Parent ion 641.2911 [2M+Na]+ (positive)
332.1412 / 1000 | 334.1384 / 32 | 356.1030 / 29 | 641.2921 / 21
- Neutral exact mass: 309.1511
- From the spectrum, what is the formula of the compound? C15H23N3O2S
- Instrument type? Bruker timsTOF Pro 2
- Which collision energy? 20 eV
- CCS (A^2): 243.9
